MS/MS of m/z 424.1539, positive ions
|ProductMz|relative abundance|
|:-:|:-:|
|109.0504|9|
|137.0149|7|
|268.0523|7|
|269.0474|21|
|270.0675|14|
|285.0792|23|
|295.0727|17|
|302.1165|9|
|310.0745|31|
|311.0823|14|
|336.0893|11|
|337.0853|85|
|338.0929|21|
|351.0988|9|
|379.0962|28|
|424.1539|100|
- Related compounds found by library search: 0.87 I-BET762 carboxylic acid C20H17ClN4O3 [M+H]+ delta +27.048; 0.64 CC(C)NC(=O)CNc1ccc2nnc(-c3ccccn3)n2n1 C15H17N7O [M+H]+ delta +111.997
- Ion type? [M+H]+
- What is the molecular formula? C22H22ClN5O2
- Which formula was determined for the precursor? C22H23ClN5O2+
- Assigned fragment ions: 379.0962 C20H16ClN4O2+, 337.0853 C18H14ClN4O+, 310.0745 C17H13ClN3O+
- What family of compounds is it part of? 1,4-benzodiazepines
- SMILES: c1(Cl)ccc(C2=NC(CC(=O)NCC)c3nnc(C)n3-c3ccc(OC)cc32)cc1
- Instrument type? Orbitrap ID-X
- Collision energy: stepped or merged NCE 20/45/60
